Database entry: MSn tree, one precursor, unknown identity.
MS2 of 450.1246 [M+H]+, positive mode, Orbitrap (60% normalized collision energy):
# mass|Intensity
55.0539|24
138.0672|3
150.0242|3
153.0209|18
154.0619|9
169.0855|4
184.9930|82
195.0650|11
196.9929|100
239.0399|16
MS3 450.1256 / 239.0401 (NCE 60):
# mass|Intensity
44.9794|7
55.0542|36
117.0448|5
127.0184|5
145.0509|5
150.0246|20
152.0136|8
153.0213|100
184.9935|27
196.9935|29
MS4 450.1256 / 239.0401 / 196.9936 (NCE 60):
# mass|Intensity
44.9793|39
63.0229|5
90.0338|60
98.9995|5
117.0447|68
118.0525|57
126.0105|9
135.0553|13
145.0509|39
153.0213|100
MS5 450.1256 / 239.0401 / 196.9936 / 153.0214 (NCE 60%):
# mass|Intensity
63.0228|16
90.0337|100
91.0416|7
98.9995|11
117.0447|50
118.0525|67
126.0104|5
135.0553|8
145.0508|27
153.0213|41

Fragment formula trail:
C21H25ClN3O4S+, minus C10H13NO4 gives C11H12ClN2S+, minus C3H6 gives C8H6ClN2S+, minus CS gives C7H6ClN2+
Neutral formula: C21H24ClN3O4S. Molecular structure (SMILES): COc1cc(C(=O)NC(=S)Nc2cccc(Cl)c2N2CCCC2)cc(OC)c1OC. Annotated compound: N-{[3-chloro-2-(pyrrolidin-1-yl)phenyl]carbamothioyl}-3,4,5-trimethoxybenzamide.
